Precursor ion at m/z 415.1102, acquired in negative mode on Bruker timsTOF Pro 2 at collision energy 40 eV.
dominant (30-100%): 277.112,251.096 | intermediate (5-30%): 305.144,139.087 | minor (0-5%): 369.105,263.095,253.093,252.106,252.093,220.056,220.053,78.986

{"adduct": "[M+HCOO]-", "neutral_mass": "370.1118", "precursor_ion": "C18H24ClN2O5S-", "fragments": "305.144 C17H22ClN2O-, 251.096 C13H16ClN2O-, 220.053 C12H11ClNO-, 139.087 C7H11N2O-, 78.986 CH3O2S-", "formula": "C17H23ClN2O3S", "rdbe": "7", "groups": "amide; tertiary amine; benzene ring; aryl chloride", "smiles": "O=C(CN1CCS(=O)(=O)CC1)NC1(c2cccc(Cl)c2)CCCC1", "name": "N-[1-(3-chlorophenyl)cyclopentyl]-2-(1,1-dioxo-1lambda6-thiomorpholin-4-yl)acetamide"}
